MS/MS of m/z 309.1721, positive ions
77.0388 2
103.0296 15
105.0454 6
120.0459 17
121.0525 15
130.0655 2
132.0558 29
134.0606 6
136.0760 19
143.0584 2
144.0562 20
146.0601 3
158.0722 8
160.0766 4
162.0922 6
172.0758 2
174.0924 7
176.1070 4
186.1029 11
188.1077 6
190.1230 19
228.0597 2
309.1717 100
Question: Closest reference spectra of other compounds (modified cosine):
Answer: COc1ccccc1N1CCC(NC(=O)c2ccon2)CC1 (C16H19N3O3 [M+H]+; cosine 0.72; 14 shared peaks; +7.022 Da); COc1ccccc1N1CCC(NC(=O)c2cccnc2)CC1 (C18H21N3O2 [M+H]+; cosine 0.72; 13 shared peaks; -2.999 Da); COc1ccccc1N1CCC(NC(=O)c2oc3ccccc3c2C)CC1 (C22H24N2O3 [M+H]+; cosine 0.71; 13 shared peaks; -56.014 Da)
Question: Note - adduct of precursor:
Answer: [M+H]+
Question: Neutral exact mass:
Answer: 308.1637
Question: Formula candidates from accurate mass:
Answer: C18H20N4O (+3.6 ppm), C8H18F2N10O (+4.9 ppm), C10H24N6O3S (+5.7 ppm), C16H30Cl2O (-8.3 ppm); 23 CHNOPSFCl formulas within 10 ppm
Question: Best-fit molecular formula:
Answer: C18H20N4O
Question: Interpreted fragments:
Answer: 190.1230 C12H16NO+; 144.0562 C8H6N3+; 136.0760 C8H10NO+; 132.0558 C7H6N3+; 120.0459 C7H6NO+
Question: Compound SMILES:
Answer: COc1ccccc1N1CCC(CNc2cc(C#N)ccn2)C1
Question: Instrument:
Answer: Bruker timsTOF Pro 2
Question: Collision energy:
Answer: 20/40/60 eV combined
Question: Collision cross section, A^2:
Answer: 171.5
